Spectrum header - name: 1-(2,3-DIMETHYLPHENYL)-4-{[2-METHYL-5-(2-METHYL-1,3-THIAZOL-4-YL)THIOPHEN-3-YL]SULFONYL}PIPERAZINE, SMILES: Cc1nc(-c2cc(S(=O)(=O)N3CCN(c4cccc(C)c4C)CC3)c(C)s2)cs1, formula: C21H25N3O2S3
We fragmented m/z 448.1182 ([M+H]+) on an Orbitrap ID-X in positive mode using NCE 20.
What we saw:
148.1120   12; 189.1385   6; 190.1463   29; 448.1180   100
